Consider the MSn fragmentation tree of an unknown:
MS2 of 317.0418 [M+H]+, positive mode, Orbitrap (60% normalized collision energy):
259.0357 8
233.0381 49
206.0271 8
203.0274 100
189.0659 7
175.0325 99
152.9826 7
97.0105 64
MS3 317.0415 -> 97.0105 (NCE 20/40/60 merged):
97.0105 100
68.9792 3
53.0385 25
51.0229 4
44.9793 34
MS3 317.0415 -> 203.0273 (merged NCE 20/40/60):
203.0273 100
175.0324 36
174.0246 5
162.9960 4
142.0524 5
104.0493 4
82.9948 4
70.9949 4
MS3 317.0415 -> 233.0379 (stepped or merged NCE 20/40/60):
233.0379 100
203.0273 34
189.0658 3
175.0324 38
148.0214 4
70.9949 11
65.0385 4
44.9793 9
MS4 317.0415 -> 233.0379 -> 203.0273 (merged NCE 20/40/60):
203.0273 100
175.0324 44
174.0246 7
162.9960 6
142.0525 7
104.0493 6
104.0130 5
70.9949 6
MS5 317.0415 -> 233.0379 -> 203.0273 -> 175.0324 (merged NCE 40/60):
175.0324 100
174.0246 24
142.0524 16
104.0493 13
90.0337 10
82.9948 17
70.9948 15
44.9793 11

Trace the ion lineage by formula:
C15H13N2O2S2+ -(C10H8N2O2S)-> C5H5S+
C15H13N2O2S2+ -(C5H6OS)-> C10H7N2OS+
C15H13N2O2S2+ -(C4H4S)-> C11H9N2O2S+ -(CH2O)-> C10H7N2OS+ -(CO)-> C9H7N2S+
{"formula": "C15H12N2O2S2", "smiles": "c1cc(Cc2csc(Nc3ccc4c(c3)OCO4)n2)cs1"}
